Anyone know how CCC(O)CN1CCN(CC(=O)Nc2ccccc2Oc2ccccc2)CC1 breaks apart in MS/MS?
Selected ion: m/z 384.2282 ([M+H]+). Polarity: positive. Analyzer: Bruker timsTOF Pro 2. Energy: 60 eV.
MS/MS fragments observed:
strong (>30%): 97.076 98.084
medium (5-30%): 70.065 101.108 114.092 124.100 128.107 171.150
